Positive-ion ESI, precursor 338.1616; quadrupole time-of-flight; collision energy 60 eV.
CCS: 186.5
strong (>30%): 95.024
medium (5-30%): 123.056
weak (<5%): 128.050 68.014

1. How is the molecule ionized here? [M+H]+
2. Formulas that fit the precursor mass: C18H19N5O2 (+1.3 ppm), C10H23N7O4S (+3.3 ppm), C9H22F3N5O5 (-8.8 ppm), C15H29ClNO3P (-9.0 ppm), C16H29Cl2NO2 (-9.5 ppm); 38 CHNOPSFCl formulas within 10 ppm
3. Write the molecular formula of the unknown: C18H19N5O2
4. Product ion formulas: 123.056 C6H7N2O+; 95.024 C4H3N2O+
5. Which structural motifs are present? amide; benzene ring; pyridine; pyrazole
6. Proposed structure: CCNC(=O)c1cc(NC(=O)c2cnn(CC)c2)nc2ccccc12
